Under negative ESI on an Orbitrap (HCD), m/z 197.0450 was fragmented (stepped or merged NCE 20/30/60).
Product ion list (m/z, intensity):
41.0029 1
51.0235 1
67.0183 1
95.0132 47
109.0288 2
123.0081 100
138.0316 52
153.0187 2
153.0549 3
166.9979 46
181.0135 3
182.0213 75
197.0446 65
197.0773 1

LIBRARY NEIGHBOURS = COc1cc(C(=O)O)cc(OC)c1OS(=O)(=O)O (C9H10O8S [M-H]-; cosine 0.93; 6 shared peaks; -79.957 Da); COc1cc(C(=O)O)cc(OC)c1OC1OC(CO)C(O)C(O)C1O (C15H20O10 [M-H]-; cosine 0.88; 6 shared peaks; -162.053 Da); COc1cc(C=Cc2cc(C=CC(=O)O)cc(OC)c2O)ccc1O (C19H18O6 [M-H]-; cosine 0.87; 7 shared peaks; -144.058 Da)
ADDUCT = [M-H]-
FORMULA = C9H10O5
FRAGMENTS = 182.0213 C8H6O5-, 166.9979 C7H3O5-, 138.0316 C7H6O3-, 123.0081 C6H3O3-
CLASS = Benzenoids > Benzene and substituted derivatives
NAME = 2-Hydroxy-3,4-dimethoxybenzoic acid
SMILES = COc1ccc(C(=O)O)c(O)c1OC
